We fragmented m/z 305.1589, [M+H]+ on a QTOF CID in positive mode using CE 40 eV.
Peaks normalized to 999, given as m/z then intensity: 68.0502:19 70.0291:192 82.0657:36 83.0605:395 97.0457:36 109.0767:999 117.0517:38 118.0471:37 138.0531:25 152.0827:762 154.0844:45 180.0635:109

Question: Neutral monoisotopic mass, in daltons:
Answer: 304.1511
Question: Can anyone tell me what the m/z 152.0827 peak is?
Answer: C7H10N3O+
Question: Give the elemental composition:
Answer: C13H19F3N4O
Question: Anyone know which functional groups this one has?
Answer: urea, piperidine, pyrazole, trifluoromethyl
Question: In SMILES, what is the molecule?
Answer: CC(NC(=O)N1CCC(C(F)(F)F)CC1)c1cnn(C)c1
